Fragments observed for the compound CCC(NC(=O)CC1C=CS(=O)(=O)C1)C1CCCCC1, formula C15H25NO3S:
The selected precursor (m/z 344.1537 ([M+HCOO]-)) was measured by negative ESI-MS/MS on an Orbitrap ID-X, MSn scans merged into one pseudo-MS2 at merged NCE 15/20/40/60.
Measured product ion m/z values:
44.9978	100
63.9623	2
83.0501	5
131.0171	4
234.1861	31
298.1482	34
344.1541	6
